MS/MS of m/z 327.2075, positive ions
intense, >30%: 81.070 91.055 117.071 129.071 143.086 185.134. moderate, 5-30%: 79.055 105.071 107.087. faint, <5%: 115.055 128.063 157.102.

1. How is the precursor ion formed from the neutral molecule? [M+H]+
2. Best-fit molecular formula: C20H26N2O2
3. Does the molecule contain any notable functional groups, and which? amide; benzene ring; pyrrolidine
4. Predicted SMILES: NC(=O)C1CCN(C(=O)C2(Cc3ccccc3)CC3CCC2C3)C1
5. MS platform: Bruker timsTOF Pro 2
6. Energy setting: 40 eV
7. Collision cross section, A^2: 173.6
